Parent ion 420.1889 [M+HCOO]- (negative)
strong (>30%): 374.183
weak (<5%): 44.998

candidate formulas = C18H25N5O4 (+0.1 ppm), C16H33ClF2NO2P (+0.4 ppm), C10H29N7O6S (+1.9 ppm); 30 CHNOPSFCl formulas within 5 ppm
formula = C18H25N5O4
precursor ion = C19H26N5O6-
smiles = COc1cc(C(=O)NCc2nnnn2C2CCCCC2)cc(OC)c1OC
instrument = Orbitrap ID-X
collision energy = 15% (normalized)
